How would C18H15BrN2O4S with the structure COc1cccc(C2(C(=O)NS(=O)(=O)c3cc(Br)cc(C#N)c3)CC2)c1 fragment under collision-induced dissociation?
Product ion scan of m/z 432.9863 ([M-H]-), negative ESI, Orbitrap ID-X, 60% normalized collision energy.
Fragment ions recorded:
strong (>30%): 78.919 [Br-] 195.940
medium (5-30%): 179.945 [C7H3BrN-] 194.956 161.061 [C10H9O2-] 41.998 [CNO-] 174.056 [C10H8NO2-]
weak (<5%): 115.030
